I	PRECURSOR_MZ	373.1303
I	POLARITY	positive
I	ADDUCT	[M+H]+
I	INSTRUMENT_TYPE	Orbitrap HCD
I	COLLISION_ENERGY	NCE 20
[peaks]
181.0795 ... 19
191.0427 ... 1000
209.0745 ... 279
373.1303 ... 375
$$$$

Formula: C16H19F3N4OS. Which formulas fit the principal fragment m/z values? 209.0745 C10H13N2OS+; 191.0427 C7H6F3N2O+. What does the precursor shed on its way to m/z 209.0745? C6H7F3N2. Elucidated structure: Cc1cnc(C2CCN(C(=O)c3cn(CC(F)(F)F)nc3C)CC2)s1.
